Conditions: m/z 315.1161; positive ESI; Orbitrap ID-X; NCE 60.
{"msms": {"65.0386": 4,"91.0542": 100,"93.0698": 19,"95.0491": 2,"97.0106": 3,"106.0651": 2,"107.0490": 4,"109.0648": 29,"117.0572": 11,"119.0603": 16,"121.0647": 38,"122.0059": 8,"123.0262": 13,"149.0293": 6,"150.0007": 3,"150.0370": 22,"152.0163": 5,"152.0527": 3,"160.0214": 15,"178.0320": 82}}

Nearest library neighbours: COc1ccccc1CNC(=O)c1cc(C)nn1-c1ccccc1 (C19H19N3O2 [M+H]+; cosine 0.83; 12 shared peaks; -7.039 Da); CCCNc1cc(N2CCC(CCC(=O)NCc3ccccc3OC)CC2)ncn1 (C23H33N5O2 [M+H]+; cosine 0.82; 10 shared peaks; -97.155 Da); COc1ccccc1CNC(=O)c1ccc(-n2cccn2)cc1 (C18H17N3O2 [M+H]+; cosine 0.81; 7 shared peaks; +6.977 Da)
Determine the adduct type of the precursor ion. [M+H]+
Candidate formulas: C17H18N2O2S (-0.2 ppm), C15H12F2N6 (-1.0 ppm), C12H19ClN6S (+2.5 ppm), C19H19ClO2 (+4.7 ppm), C10H15FN8OS (+4.7 ppm); 25 CHNOPSFCl formulas within 5 ppm
Neutral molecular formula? C17H18N2O2S
What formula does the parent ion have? C17H19N2O2S+
Key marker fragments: 91.0542 = benzyl/tropylium
Hydrogen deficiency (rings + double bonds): 10
What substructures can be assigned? amide; methoxy; benzene ring; thiophene
Suggested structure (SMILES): CCn1c(C(=O)NCc2ccccc2OC)cc2sccc21
Compound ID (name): 4-ETHYL-N-[(2-METHOXYPHENYL)METHYL]-4H-THIENO[3,2-B]PYRROLE-5-CARBOXAMIDE
